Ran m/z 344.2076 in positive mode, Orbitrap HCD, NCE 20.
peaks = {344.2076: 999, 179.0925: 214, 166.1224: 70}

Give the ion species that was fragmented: [M+H]+. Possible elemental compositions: C14H30FNO7 (-0.9 ppm), C13H26ClN9 (+1.0 ppm), C18H25N5O2 (-1.5 ppm), C13H25F4N5O (+2.3 ppm); 16 CHNOPSFCl formulas within 5 ppm. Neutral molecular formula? C18H25N5O2. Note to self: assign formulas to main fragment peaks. 179.0925 C8H11N4O+; 166.1224 C10H16NO+. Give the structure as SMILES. Cc1nc2n(n1)CC(NC(=O)Nc1cccc(OCC(C)C)c1)CC2.
